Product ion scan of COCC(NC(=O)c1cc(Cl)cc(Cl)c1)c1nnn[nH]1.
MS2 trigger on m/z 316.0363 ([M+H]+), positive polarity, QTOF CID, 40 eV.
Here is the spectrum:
**Abundant** 172.9570 [C7H3Cl2O+],144.9615 [C6H3Cl2+]
**Less abundant** 237.9942
**Low abundance** 158.9766,185.9872 [C8H6Cl2N+],171.9717 [C7H4Cl2N+],182.9760
Collision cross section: 170.4
